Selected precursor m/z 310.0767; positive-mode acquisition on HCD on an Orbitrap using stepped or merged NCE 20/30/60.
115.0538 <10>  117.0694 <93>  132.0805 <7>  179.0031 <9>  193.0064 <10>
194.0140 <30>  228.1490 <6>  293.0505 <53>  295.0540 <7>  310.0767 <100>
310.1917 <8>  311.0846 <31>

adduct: [M]+
candidate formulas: C17H14N2O2S (-1.1 ppm), C12H15ClN6S (+1.6 ppm), C10H19F4O2PS (-2.3 ppm), C10H14N8S2 (-3.3 ppm), C18H15O3P (+4.4 ppm); 33 CHNOPSFCl formulas within 5 ppm
formula: C17H14N2O2S
groups: benzene ring; thiazole
smiles: N1(c2nc3cc4c(cc3s2)OCO4)CCc2ccccc2C1
